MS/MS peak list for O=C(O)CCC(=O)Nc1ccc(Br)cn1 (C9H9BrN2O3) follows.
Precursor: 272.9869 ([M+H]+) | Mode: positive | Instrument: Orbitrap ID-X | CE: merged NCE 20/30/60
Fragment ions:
45.034 [3] = C2H5O+
55.018 [20] = C3H3O+
73.028 [13] = C3H5O2+
94.052 [18] = C5H6N2+
101.023 [27] = C4H5O3+
155.944 [7] = C5H3BrN+
166.995 [2]
172.971 [100] = C5H6BrN2+
173.955 [55]
184.971 [9] = C6H6BrN2+
194.990 [8]
208.971 [39] = C8H6BrN2+
226.982 [89] = C8H8BrN2O+
254.976 [57] = C9H8BrN2O2+
272.987 [33] = C9H10BrN2O3+
